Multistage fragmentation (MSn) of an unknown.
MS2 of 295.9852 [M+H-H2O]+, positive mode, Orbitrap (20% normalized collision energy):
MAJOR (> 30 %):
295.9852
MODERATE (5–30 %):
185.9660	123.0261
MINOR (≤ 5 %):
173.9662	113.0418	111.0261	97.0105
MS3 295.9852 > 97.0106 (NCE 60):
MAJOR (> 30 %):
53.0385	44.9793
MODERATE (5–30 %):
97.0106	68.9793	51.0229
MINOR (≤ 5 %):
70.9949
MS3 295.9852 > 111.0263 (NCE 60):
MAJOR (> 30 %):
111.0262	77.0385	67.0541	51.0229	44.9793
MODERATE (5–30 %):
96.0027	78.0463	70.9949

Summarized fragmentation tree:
C11H11BrN3S+ -(C6H6BrN3)-> C5H5S+
C11H11BrN3S+ -(C5H4BrN3)-> C6H7S+
FORMULA: C11H12BrN3OS
SMILES: Cc1ccsc1C(O)CNc1ncc(Br)cn1
